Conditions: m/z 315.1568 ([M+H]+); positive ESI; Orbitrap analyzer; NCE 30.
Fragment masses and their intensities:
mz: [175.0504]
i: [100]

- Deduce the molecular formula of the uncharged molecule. C15H18N6O2
- Structural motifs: amide, benzene ring, imidazole
- 2D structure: CC(C)c1n[nH]c(CNC(=O)c2ccc3[nH]c(=O)n(C)c3c2)n1
